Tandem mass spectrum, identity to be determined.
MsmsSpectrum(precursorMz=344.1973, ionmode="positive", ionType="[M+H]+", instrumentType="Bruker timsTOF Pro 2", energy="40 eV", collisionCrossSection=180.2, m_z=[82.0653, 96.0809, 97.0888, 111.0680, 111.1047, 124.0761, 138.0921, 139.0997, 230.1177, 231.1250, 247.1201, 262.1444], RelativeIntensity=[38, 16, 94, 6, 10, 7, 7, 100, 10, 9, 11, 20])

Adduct [M+H]+ -> M = 344.1973 - 1.0073 = 343.1900 Da
How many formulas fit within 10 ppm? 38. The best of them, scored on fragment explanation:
C19H25N3O3 +1.3 ppm, 100%
C14H26ClN7O +3.8 ppm, 97%
C13H26N7O2P +4.3 ppm, 94%
C14H25F4N3O2 +5.1 ppm, 96%
Candidate C19H25N3O3 preferred (+1.3 ppm, RDBE 9); candidates such as C14H26ClN7O achieve the same coverage only with more heteroatom kinds.
Fragment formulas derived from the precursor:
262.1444 C15H20NO3+, loss of C4H6N2
231.1250 C14H17NO2+, loss of C5H9N2O
230.1177 C14H16NO2+, loss of C5H10N2O
139.0997 C8H13NO+, loss of C11H13N2O2
138.0921 C8H12NO+, loss of C11H14N2O2
111.1047 C7H13N+, loss of C12H13N2O3
97.0888 C6H11N+, loss of C13H15N2O3
96.0809 C6H10N+, loss of C13H16N2O3
82.0653 C5H8N+, loss of C14H18N2O3
Substructure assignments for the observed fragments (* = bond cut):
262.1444 *CC1CCCCN1C(=O)COc1ccccc1OC
231.1250 *CC1CCCCN1C(=O)COc1ccccc1*
230.1177 *CC1CCCCN1C(=O)COc1ccccc1*
139.0997 *CC(=O)N1CCCCC1C*
The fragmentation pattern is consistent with COc1ccccc1OCC(=O)N1CCCCC1Cn1cc(C)cn1, formula C19H25N3O3.
